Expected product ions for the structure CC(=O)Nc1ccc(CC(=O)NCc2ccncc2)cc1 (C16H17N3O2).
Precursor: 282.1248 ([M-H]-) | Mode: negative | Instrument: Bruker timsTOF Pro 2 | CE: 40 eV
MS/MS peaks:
78.035 <1.00>; 92.050 <0.13>; 102.034 <0.12>; 104.050 <0.12>; 132.045 <0.17>; 133.053 <0.09>; 148.079 <0.63>
